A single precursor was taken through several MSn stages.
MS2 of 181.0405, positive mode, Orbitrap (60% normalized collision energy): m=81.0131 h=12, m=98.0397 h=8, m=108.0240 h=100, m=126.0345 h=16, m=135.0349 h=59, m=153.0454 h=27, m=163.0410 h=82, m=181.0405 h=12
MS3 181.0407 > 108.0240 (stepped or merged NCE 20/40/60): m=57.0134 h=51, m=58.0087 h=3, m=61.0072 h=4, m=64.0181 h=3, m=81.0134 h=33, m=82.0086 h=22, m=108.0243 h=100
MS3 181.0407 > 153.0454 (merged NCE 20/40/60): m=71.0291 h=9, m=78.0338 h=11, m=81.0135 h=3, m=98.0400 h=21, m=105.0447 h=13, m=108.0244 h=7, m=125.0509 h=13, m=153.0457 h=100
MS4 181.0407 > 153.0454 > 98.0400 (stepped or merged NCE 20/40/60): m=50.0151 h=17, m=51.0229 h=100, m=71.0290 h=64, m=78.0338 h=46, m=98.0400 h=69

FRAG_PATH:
C8H6FN2O2+ -(CO)-> C7H6FN2O+ -(C2HNO)-> C5H5FN+
adduct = [M+H]+
formula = C8H5FN2O2
smiles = Fc1cc(C(=O)O)c2nc[nH]c2c1
name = 6-fluoro-1H-1,3-benzodiazole-4-carboxylic acid
